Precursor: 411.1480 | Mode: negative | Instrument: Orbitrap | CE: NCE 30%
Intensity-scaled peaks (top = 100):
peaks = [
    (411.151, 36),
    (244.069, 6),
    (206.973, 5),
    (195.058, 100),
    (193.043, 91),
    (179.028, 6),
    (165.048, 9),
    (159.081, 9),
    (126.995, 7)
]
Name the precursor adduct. [M-H]-
Identify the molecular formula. C23H25ClN2O3
Identify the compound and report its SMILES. CN1C(=O)CCc2cc(C(=O)NCC3(c4ccc(Cl)cc4)CCOCC3)ccc21
